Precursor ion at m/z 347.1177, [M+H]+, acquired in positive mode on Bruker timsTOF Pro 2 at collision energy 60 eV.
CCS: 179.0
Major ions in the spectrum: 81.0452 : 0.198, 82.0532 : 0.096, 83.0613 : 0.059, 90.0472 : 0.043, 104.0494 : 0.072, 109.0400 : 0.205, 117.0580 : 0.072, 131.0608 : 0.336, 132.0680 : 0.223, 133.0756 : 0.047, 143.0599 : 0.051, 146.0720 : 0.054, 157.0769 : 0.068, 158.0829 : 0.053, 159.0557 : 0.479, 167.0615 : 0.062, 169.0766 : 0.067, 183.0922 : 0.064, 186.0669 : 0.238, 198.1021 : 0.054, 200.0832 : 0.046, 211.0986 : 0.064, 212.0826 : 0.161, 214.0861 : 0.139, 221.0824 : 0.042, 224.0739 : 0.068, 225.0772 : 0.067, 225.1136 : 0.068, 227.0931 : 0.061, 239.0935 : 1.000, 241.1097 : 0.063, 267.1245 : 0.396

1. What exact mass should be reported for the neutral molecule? 346.1100
2. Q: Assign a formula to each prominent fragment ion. 267.1245 C15H15N4O+, 239.0935 C13H11N4O+, 225.1136 C13H13N4+, 225.0772 C12H9N4O+, 212.0826 C12H10N3O+
3. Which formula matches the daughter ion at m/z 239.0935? C13H11N4O+
4. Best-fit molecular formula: C16H18N4O3S
5. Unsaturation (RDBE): 10
6. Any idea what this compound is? 2-cyclopropyl-6-(2-methanesulfonylethyl)-9-methyl-5H,6H-[1,2,4]triazolo[1,5-c]quinazolin-5-one
7. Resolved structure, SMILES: c1cc2c(cc1C)c1nc(C3CC3)nn1c(=O)n2CCS(C)(=O)=O
